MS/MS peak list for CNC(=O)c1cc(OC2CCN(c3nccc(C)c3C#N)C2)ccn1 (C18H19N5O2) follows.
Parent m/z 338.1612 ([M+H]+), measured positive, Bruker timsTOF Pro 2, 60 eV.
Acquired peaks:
90.035  21 "C6H4N+"
94.029  43 "C5H4NO+"
117.046  100 "C7H5N2+"
134.072  11 "C7H8N3+"
135.056  25 "C7H7N2O+"
143.062  9 "C9H7N2+"
144.064  19
146.073  9 "C8H8N3+"
157.073  9
158.074  24 "C9H8N3+"
159.092  11 "C10H11N2+"
169.077  36 "C11H9N2+"
170.073  31 "C10H8N3+"
171.080  34
184.088  13 "C11H10N3+"
186.104  21 "C11H12N3+"
Ion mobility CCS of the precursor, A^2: 178.7
